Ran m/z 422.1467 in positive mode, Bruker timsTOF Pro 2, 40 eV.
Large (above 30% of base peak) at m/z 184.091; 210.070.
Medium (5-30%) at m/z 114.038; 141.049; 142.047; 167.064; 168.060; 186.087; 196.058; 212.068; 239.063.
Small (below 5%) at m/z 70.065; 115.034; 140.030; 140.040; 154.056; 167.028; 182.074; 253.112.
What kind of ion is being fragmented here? [M+H]+. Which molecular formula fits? C19H21F2N5O2S. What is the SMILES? Cc1csc(N2CCN(C(=O)NC3CCN(c4c(F)cccc4F)C3=O)CC2)n1.
